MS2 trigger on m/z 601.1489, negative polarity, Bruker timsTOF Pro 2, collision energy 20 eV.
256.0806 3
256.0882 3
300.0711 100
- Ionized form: [2M-H]-
- Uncharged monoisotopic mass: 301.0784
- Molecular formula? C13H16FNO4S
